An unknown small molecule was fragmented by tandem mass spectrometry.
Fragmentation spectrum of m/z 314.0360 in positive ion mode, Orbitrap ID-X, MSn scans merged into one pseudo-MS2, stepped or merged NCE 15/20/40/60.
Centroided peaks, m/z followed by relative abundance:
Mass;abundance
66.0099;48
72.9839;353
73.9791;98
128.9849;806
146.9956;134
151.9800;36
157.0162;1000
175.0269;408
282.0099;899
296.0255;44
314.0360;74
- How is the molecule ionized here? [M+H]+
- Which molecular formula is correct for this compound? C12H12ClN3O3S
- functional_groups: ester, amide, methoxy, thiophene, pyrazole, aryl chloride
- Resolved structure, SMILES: CCn1cc(Cl)c(C(=O)Nc2ccsc2C(=O)OC)n1
- Title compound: methyl 3-{[(4-chloro-1-ethyl-1H-pyrazol-3-yl)carbonyl]amino}-2-thiophenecarboxylate
